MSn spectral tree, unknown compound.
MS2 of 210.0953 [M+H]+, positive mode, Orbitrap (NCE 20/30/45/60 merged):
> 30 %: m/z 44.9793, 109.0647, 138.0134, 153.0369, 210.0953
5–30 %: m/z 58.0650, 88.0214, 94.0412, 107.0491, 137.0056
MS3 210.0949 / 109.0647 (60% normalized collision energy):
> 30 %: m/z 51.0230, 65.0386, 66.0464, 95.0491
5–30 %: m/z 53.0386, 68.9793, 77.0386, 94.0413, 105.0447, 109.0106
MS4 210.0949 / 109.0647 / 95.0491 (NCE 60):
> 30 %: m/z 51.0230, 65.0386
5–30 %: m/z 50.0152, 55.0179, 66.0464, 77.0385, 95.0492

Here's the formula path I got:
C11H16NOS+, minus C4H7NS gives C7H9O+, minus CH2 gives C6H7O+
1. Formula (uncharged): C11H15NOS
2. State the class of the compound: Organoheterocyclic compounds / Benzothiazepines
3. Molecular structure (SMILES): COc1ccc2c(c1)CN(C)CCS2
